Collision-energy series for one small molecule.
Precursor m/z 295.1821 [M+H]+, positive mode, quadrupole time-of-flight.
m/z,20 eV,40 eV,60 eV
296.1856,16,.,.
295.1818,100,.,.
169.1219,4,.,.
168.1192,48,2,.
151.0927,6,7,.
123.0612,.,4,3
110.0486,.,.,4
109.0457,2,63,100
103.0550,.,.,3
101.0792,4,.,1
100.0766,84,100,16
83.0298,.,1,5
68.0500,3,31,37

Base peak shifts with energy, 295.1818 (C16H24FN2O2+) first, then 109.0457 (C7H6F+) at the top of the ramp.
What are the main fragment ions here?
168.1192 C10H15FN+, 109.0457 C7H6F+, 100.0766 C5H10NO+, 68.0500 C4H6N+
Composition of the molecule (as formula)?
C16H23FN2O2
Tentative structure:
COC1CNC(C(=O)NCC(C)(C)c2ccccc2F)C1
